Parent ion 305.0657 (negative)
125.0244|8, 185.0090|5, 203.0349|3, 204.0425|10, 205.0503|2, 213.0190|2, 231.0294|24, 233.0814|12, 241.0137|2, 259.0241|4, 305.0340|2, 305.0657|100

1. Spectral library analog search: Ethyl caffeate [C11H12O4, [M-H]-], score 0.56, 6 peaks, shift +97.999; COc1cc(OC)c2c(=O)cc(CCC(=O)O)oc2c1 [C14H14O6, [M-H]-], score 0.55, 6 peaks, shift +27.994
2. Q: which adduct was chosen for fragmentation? [M-H]-
3. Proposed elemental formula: C15H14O7
4. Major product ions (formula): 233.0814 C13H13O4-; 231.0294 C12H7O5-; 204.0425 C11H8O4-
5. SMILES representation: C(=O)(OCC)c1ccc(CC(=O)c2ccc(O)c(O)c2O)o1
6. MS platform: Orbitrap ID-X
7. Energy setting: NCE 20%
